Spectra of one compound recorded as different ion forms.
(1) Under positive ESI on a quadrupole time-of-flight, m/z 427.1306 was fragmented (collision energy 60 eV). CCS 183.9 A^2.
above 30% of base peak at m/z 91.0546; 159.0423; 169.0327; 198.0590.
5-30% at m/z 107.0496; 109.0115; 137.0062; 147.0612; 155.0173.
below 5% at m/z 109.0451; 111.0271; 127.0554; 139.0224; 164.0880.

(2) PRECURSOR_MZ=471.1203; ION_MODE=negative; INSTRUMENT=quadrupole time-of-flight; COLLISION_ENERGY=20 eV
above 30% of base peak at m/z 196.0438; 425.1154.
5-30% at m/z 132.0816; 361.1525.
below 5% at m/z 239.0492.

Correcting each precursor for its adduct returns 426.1233 from 427.1306 as [M+H]+; 426.1221 from 471.1203 as [M+HCOO]-.
Formula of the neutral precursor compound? C20H21F3N2O3S. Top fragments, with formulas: from the [M+HCOO]- precursor, 425.1154 C20H20F3N2O3S-, 361.1525 C20H20F3N2O-, 196.0438 C9H10NO2S-, 132.0816 C9H10N-. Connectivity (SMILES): CC(Cc1ccccc1C(F)(F)F)NC(=O)N1CCS(=O)(=O)c2ccccc2C1.
